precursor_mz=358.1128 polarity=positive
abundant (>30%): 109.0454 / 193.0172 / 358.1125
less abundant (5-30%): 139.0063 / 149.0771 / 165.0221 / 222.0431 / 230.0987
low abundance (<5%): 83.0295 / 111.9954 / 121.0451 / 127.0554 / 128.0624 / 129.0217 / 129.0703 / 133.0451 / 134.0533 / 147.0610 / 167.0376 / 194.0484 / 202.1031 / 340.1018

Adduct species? [M+H]+
Give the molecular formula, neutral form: C19H17ClFN3O
For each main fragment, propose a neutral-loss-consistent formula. 222.0431 C10H9ClN3O+, 193.0172 C9H6ClN2O+, 149.0771 C10H10F+, 147.0610 C10H8F+, 134.0533 C9H7F+, 129.0703 C10H9+, 109.0454 C7H6F+
What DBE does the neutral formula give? 12
What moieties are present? tertiary amine; benzene ring; pyridine; pyrrolidine; pyrimidine; aryl fluoride; aryl chloride
Top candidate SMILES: c1cc(C2CCCN2Cc2cc(=O)n3cc(Cl)ccc3n2)ccc1F
Instrument: Bruker timsTOF Pro 2
Energy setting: stepped 20/40/60 eV
Collision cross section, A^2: 181.3
